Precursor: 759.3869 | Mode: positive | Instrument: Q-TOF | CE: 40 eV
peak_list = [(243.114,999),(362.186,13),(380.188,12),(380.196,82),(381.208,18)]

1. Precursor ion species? [2M+H]+
2. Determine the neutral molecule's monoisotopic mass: 379.1896
3. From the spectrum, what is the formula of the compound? C22H25N3O3
4. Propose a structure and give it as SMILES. Cn1cc(CNCc2cccc(CO)c2)c(-c2ccc3c(c2)OCCCO3)n1
5. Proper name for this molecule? {3-[({[3-(3,4-dihydro-2H-1,5-benzodioxepin-7-yl)-1-methyl-1H-pyrazol-4-yl]methyl}amino)methyl]phenyl}methanol
